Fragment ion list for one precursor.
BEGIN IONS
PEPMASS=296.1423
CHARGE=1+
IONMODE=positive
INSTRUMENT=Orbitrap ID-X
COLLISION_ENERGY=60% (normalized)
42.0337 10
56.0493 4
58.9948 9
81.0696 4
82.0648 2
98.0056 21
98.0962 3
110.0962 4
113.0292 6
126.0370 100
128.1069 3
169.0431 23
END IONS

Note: [M+H]+ assumed; M = 296.1423 - 1.0073 = 295.1350 Da.
formula_candidates=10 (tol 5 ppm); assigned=C14H21N3O2S; error=-1.4 ppm; rdbe=6
So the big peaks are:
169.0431 C7H9N2OS+, loss of C7H13NO
126.0370 C6H8NS+, loss of C8H14N2O2
113.0292 C5H7NS+, loss of C9H15N2O2
110.0962 C7H12N+, loss of C7H10N2O2S
98.0056 C4H4NS+, loss of C10H18N2O2
81.0696 C6H9+, loss of C8H13N3O2S
56.0493 C3H6N+, loss of C11H16N2O2S
42.0337 C2H4N+, loss of C12H18N2O2S
Each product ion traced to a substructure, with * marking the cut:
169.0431 *C(=O)NCC(C)c1nccs1
126.0370 *CC(C)c1nccs1
113.0292 *C(C)c1nccs1
98.0056 *C(*)c1nccs1
The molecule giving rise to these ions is CC(CNC(=O)N1CCC2(CCO2)CC1)c1nccs1 (C14H21N3O2S).
